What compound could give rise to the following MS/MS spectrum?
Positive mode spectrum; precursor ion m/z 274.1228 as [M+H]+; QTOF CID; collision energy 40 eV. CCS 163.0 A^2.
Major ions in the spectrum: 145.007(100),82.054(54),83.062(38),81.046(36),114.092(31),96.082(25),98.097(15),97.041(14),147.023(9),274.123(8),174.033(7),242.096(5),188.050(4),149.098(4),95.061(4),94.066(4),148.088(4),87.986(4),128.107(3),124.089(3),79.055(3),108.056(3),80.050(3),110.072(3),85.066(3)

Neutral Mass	273.1147
Precursor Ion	C11H20N3O3S+
Fragments	145.007 C4H5N2O2S+; 114.092 C6H12NO+; 83.062 C4H7N2+; 82.054 C4H6N2+; 81.046 C4H5N2+
Formula	C11H19N3O3S
Rdbe	4
Smiles	COCC1CCN(S(=O)(=O)c2cn(C)cn2)CC1
